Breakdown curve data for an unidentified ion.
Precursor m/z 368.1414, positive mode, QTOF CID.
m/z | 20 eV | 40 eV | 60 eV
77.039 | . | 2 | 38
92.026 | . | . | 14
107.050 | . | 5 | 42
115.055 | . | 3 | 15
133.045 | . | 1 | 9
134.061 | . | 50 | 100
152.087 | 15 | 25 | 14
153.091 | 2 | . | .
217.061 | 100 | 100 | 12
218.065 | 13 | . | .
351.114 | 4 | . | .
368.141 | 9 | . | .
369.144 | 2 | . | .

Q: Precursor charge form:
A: [M+H]+
Q: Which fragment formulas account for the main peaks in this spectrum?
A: 217.061 C11H9N2O3+, 152.087 C9H11FN+, 107.050 C7H7O+, 77.039 C6H5+
Q: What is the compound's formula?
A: C20H18FN3O3
Q: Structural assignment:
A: COc1ccc(-n2cc(O)c(C(=O)NC3(c4cccc(F)c4)CC3)n2)cc1
